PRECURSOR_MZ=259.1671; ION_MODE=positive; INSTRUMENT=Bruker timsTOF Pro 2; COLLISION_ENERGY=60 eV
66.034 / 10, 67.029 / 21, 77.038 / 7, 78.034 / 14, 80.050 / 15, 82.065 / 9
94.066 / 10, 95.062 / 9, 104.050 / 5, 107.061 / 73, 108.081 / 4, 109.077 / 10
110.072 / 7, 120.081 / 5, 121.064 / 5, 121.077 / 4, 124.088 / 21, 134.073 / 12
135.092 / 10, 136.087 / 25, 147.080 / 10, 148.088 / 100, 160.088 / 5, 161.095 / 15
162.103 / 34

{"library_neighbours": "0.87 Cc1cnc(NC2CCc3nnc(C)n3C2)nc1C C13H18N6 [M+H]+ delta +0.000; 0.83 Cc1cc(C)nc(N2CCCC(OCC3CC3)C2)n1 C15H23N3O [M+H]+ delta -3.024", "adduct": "[M+H]+", "candidate_formulas": "C15H21F3 (+1.1 ppm), C13H18N6 (+2.0 ppm), C12H23ClN4 (-5.0 ppm); 8 CHNOPSFCl formulas within 10 ppm", "formula": "C13H18N6", "fragments": "162.103 C9H12N3+; 148.088 C8H10N3+; 107.061 C6H7N2+", "smiles": "Cc1cc(C)nc(NC2CCc3nc(C)nn3C2)n1", "name": "4,6-dimethyl-N-{2-methyl-5H,6H,7H,8H-[1,2,4]triazolo[1,5-a]pyridin-6-yl}pyrimidin-2-amine"}
